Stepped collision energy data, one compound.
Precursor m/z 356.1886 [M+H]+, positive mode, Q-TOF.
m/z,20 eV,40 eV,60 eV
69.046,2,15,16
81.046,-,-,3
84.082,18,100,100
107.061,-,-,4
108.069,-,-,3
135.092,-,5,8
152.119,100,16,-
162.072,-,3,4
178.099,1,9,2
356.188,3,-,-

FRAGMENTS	84.082 C5H10N+; 69.046 C3H5N2+
FORMULA	C19H22FN5O
SMILES	O=C(NCCc1c[nH]c2cc(F)ccc12)N1CCCCC1c1ncc[nH]1
NAME	N-[2-(6-fluoro-1H-indol-3-yl)ethyl]-2-(1H-imidazol-2-yl)piperidine-1-carboxamide
